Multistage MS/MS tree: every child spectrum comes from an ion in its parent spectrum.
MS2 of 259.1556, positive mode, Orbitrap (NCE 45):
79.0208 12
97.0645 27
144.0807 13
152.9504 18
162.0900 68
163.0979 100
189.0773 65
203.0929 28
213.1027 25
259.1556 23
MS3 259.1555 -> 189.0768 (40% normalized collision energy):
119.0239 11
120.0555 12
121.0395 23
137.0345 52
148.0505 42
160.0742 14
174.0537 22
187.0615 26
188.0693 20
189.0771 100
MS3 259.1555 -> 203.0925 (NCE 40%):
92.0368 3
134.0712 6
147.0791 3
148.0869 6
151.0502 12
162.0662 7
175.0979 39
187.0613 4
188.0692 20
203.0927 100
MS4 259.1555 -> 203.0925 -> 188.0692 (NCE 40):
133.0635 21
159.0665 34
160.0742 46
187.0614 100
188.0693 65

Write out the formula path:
C14H19N4O+ -(C5H10)-> C9H9N4O+
C14H19N4O+ -(C4H8)-> C10H11N4O+ -(CH3)-> C9H8N4O+
ADDUCT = [M+H]+
FORMULA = C14H18N4O
SMILES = Cc1nn(C)c2ncc(NC(=O)C3CC3(C)C)cc12
